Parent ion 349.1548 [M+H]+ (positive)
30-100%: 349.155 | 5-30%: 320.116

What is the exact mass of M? 348.1474
Anyone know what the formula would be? C21H20N2O3
Suggested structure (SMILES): CCN(CC)c1cc2oc(=O)c(-c3nc4ccccc4o3)cc2cc1C
Assigned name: EMI56
MS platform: Orbitrap ID-X
Energy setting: NCE 20%
